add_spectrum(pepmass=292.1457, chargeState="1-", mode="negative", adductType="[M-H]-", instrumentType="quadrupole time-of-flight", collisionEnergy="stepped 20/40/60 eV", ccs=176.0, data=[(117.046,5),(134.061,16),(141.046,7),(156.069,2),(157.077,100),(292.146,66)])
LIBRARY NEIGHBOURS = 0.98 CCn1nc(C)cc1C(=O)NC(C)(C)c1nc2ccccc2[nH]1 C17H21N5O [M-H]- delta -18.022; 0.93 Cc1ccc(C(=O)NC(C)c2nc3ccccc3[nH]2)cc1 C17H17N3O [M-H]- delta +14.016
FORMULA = C18H19N3O
PRECURSOR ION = C18H18N3O-
FRAGMENTS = 157.077 C10H9N2-; 141.046 C9H5N2-; 134.061 C8H8NO-
SMILES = Cc1ccccc1C(=O)NC(C)(C)c1nc2ccccc2[nH]1
NAME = N-[2-(1H-1,3-benzodiazol-2-yl)propan-2-yl]-2-methylbenzamide
